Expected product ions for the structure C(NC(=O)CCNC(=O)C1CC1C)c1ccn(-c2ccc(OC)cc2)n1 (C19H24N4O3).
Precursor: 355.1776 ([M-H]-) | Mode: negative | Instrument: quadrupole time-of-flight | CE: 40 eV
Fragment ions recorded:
ions <- data.frame(mass_to_charge = c(118.032, 158.048, 158.056, 173.068, 173.074, 244.107),
  h = c(11, 100, 17, 10, 6, 7))
Collision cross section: 199.3
